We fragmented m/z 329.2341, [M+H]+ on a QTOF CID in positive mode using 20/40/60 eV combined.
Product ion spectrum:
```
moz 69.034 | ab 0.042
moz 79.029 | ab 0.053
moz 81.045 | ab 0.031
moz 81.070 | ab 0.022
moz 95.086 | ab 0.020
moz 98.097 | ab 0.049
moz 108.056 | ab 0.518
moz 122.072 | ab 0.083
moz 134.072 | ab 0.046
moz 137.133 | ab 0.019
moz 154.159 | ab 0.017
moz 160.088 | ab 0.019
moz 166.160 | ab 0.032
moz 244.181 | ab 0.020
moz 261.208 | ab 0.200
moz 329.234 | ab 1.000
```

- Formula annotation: C19H28N4O
- Inferred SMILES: O=C(C1CC1)N1CCCCCC1C1CCN(c2ncccn2)CC1
